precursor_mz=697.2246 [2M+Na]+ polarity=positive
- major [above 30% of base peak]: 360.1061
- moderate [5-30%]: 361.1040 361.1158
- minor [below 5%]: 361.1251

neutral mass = 337.1175
formula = C17H15N5O3
fragments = 360.1061 C17H15N5NaO3+
instrument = Bruker timsTOF Pro 2
collision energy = 40 eV
ccs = 234.6
